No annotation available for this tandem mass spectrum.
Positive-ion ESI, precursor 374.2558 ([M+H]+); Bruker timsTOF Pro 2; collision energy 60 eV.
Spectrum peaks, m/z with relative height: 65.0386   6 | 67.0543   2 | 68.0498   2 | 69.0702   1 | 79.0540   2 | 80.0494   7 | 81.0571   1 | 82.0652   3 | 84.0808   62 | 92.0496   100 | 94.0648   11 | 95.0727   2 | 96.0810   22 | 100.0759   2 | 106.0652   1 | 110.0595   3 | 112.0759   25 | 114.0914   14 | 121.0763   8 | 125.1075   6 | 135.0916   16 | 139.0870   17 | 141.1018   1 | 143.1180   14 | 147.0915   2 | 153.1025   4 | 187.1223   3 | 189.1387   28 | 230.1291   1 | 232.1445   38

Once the [M+H]+ adduct is accounted for, M = 374.2558 - 1.0073 = 373.2485 Da.
20 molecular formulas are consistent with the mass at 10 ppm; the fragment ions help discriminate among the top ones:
C17H32FN5O3 -1.1 ppm, 82%
C20H31N5O2 +2.0 ppm, 99%
C18H36N3O3P -2.4 ppm, 81%
Since C20H31N5O2 explains more fragment intensity than any rival, it was chosen (+2.0 ppm, RDBE 8).
Explained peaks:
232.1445 C13H18N3O+, loss of C7H14N2O
189.1387 C12H17N2+, loss of C8H15N3O2
139.0870 C7H11N2O+, loss of C13H21N3O
135.0916 C8H11N2+, loss of C12H21N3O2
114.0914 C6H12NO+, loss of C14H20N4O
112.0759 C6H10NO+, loss of C14H22N4O
96.0810 C6H10N+, loss of C14H22N4O2
92.0496 C6H6N+, loss of C14H26N4O2
84.0808 C5H10N+, loss of C15H22N4O2; tetrahydropyridinium (piperidine type)
Substructure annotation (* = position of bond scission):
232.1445 *C(=O)NCC1CCN(Cc2ccncc2)CC1
189.1387 *CC1CCN(Cc2ccncc2)CC1
139.0870 *N1CCCC(C(=O)NC)C1
92.0496 *Cc1ccncc1
We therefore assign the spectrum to CNC(=O)C1CCCN(C(=O)NCC2CCN(Cc3ccncc3)CC2)C1, a compound of formula C20H31N5O2.
